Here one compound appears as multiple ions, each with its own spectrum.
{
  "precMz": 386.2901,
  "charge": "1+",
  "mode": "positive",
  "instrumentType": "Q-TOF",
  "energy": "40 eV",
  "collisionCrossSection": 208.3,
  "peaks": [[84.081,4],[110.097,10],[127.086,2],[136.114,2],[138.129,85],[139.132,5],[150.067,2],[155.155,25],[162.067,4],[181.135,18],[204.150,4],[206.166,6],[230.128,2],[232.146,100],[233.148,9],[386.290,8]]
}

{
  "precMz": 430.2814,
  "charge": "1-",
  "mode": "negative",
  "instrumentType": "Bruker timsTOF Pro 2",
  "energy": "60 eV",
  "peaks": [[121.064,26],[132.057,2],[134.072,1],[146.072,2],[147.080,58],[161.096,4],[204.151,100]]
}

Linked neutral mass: 385.2828 from 386.2901 as [M+H]+, 385.2832 from 430.2814 as [M+HCOO]-
formula: C22H35N5O
fragments: from the [M+H]+ precursor, 232.146 C13H18N3O+; 181.135 C10H17N2O+; 155.155 C9H19N2+; 138.129 C9H16N+; 110.097 C7H12N+
name: 1-(1-cyclobutylpiperidin-4-yl)-3-[5-methyl-6-(2-methylpiperidin-1-yl)pyridin-3-yl]urea
smiles: Cc1cc(NC(=O)NC2CCN(C3CCC3)CC2)cnc1N1CCCCC1C
